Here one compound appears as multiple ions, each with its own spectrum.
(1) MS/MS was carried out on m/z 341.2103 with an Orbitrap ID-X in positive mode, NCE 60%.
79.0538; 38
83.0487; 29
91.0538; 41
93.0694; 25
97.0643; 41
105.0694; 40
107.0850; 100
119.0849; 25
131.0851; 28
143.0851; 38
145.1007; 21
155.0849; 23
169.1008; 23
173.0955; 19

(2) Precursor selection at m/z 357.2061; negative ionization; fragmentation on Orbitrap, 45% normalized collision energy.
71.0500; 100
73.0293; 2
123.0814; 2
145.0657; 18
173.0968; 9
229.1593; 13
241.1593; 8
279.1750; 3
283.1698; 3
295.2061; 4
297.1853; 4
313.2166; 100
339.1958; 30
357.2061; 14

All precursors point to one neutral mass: 358.2136 from 341.2103 as [M+H-H2O]+, 358.2134 from 357.2061 as [M-H]-.
{"formula": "C22H30O4", "fragments": "from the [M+H-H2O]+ precursor, 143.0851 C11H11+, 107.0850 C8H11+, 105.0694 C8H9+, 97.0643 C6H9O+, 91.0538 C7H7+", "name": "Canrenoic acid", "smiles": "CC12CCC(=O)C=C1C=CC1C2CCC2(C)C1CCC2(O)CCC(=O)O"}
